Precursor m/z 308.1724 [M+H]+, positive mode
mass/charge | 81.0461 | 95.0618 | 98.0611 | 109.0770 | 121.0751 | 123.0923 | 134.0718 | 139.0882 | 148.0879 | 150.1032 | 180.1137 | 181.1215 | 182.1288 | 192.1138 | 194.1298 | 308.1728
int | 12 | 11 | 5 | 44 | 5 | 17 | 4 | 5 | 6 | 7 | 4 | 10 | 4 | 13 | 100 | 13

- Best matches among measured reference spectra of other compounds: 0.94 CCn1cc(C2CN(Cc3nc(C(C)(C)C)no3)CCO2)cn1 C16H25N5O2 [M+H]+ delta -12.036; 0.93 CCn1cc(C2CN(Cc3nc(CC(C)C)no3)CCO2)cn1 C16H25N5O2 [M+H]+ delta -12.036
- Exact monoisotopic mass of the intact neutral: 307.1644
- Formulas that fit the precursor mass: C11H22FN5O4 (-1.5 ppm), C14H21N5O3 (+2.2 ppm), C12H23F2N5S (+2.9 ppm); 14 CHNOPSFCl formulas within 10 ppm
- Proposed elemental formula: C14H21N5O3
- Product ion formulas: 194.1298 C10H16N3O+, 192.1138 C10H14N3O+, 150.1032 C8H12N3+, 148.0879 C8H10N3+, 123.0923 C7H11N2+, 109.0770 C6H9N2+, 95.0618 C5H7N2+, 81.0461 C4H5N2+
- Ring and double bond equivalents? 7
- Please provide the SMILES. CCn1cc(C2CN(Cc3nc(COC)no3)CCO2)cn1
- State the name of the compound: 2-(1-ethyl-1H-pyrazol-4-yl)-4-{[3-(methoxymethyl)-1,2,4-oxadiazol-5-yl]methyl}morpholine
- Which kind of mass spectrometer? Bruker timsTOF Pro 2
- Which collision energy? 20/40/60 eV combined
- CCS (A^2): 166.9
